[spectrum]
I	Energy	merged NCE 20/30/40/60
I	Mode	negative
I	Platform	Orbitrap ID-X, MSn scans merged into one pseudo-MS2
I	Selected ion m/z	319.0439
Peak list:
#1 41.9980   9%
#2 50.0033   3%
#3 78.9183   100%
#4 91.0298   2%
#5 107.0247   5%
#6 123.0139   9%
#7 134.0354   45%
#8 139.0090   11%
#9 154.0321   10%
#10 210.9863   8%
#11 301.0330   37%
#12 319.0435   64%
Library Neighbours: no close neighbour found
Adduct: [M-H]-
Neutral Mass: 320.0524
Formula: C15H17BrN2O
Precursor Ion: C15H16BrN2O-
Fragments: 301.0330 C15H14BrN2-, 210.9863 C8H8BrN2-, 78.9183 Br-, 50.0033 C3N-, 41.9980 CNO-
Diagnostic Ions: 78.9183 = bromide, 41.9980 = cyanate
Rdbe: 8
Smiles: CC(=NNC(=O)C1CC12CCC2)c1ccc(Br)cc1
